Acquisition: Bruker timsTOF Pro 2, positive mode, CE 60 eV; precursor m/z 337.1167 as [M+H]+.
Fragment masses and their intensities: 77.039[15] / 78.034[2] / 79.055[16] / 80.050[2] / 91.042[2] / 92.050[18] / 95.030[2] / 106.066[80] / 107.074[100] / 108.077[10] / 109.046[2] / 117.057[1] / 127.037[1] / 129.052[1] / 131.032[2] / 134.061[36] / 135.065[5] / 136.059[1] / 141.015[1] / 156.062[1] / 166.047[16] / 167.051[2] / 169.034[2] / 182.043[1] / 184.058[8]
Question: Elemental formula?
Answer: C17H15F3N2O2
Question: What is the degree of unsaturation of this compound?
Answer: 10
Question: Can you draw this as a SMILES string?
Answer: Cc1ccc(CC(=O)N2CCOc3ccc(C(F)(F)F)cc32)cn1
